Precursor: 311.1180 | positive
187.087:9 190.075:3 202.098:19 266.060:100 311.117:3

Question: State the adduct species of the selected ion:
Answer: [M+H]+
Question: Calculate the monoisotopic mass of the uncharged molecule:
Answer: 310.1100
Question: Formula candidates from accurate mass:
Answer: C8H13F3N8O2 (-2.0 ppm), C13H18N4O3S (+2.5 ppm), C11H20FN2O5P (+4.3 ppm), C9H18N4O8 (-5.6 ppm), C13H18F4N2S (-6.3 ppm); 45 CHNOPSFCl formulas within 10 ppm
Question: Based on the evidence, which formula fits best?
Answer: C13H18N4O3S
Question: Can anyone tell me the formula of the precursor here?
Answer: C13H19N4O3S+
Question: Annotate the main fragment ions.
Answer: 266.060 C11H12N3O3S+, 202.098 C11H12N3O+, 187.087 C11H11N2O+
Question: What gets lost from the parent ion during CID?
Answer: C2H7N (dimethylamine or ethylamine) to 266.060
Question: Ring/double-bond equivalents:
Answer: 7
Question: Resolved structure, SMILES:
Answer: c1cc(OC)ccc1-c1c[nH]c(CNS(=O)(=O)N(C)C)n1
Question: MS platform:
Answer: Bruker timsTOF Pro 2
Question: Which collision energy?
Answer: 20 eV
Question: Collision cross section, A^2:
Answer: 174.2
